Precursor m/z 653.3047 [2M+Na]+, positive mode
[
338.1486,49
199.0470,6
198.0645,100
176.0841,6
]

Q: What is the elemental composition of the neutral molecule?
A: C17H21N3O3
Q: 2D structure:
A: Cc1ccn2cc(C(=O)NC3(CC(=O)O)CCCCC3)nc2c1
Q: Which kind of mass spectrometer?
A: Bruker timsTOF Pro 2
Q: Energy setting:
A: 60 eV
Q: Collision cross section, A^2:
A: 255.6
